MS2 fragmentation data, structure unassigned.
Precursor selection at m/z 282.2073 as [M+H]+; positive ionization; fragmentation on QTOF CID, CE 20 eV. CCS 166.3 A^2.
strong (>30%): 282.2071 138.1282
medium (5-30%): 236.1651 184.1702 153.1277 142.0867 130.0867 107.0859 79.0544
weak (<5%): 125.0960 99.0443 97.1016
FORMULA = C16H27NO3
SMILES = CCOC1CC(N(C)C(=O)C2CCOC2)C12CCCC2
